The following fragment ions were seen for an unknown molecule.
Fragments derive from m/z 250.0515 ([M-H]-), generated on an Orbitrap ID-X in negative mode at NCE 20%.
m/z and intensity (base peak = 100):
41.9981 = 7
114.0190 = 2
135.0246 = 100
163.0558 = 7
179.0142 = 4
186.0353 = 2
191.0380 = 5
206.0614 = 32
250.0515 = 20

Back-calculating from [M-H]-, 250.0515 + 1.0073 yields a neutral mass of 251.0588 Da.
Neutral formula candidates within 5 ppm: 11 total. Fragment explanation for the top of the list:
C10H12F3NOS -1.6 ppm, 75%
C6H11FN5O3P +1.7 ppm, 74%
C12H10FNO4 -2.4 ppm, 100%
A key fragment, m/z 206.0614, matches C11H9FNO2- derived from C12H10FNO4 and has no counterpart in C10H12F3NOS.
With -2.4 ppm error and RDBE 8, C12H10FNO4 fits the fragments better than the alternatives.
My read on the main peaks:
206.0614 C11H9FNO2-, loss of carbon dioxide (CO2)
191.0380 C10H6FNO2-, loss of C2H3O2
41.9981 CNO-, loss of C11H9FO3; cyanate
This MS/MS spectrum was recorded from CC(NC(=O)c1cc2cc(F)ccc2o1)C(=O)O, which has the formula C12H10FNO4.
Similar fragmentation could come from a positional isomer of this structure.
